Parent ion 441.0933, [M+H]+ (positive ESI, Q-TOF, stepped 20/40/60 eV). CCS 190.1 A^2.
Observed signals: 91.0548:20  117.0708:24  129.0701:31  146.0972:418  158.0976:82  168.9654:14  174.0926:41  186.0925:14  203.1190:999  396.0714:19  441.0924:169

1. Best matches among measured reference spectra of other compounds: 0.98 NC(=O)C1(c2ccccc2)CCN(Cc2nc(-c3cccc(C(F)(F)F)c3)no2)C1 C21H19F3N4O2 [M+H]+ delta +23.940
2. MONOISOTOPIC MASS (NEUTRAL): 440.0848
3. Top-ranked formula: C21H21BrN4O2
4. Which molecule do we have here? 1-({3-[(3-bromophenyl)methyl]-1,2,4-oxadiazol-5-yl}methyl)-3-phenylpyrrolidine-3-carboxamide
5. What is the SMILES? NC(=O)C1(c2ccccc2)CCN(Cc2nc(Cc3cccc(Br)c3)no2)C1
